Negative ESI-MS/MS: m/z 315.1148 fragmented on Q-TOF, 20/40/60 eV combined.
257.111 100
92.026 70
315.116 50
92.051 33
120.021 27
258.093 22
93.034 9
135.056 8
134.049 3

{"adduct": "[M-H]-", "neutral_mass": "316.1223", "candidate_formulas": "C17H17FN2O3 (-0.8 ppm), C12H20F4N2OS (-3.7 ppm), C11H22ClFN2O5 (+6.2 ppm), C13H13FN8O (+7.7 ppm); 53 CHNOPSFCl formulas within 10 ppm", "formula": "C17H17FN2O3", "precursor_ion": "C17H16FN2O3-", "rdbe": "10", "groups": "amide; benzene ring; aryl fluoride", "smiles": "Cc1ccc(CNC(=O)c2ccc(OCC(N)=O)cc2)cc1F", "name": "4-(carbamoylmethoxy)-N-[(3-fluoro-4-methylphenyl)methyl]benzamide"}
